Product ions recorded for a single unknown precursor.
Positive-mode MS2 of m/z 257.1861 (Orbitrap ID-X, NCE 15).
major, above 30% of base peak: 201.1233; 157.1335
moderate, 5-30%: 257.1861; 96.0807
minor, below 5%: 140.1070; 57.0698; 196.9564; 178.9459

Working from [M+H]+: M = 257.1861 - 1.0073 = 256.1788 Da.
Nothing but C13H24N2O3 fits inside 5 ppm (+0.5 ppm off, RDBE 3).
Explained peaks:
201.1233 C9H17N2O3+, loss of butene (C4H8)
157.1335 C8H17N2O+, loss of C5H8O2 (Boc group as isobutene + CO2)
140.1070 C8H14NO+, loss of C5H11NO2
96.0807 C6H10N+, loss of C7H15NO3
57.0698 C4H9+, loss of C9H16N2O3; butyl cation
Note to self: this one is CC(C)(C)OC(=O)N1CCC2(CC1)CNCCO2, C13H24N2O3.
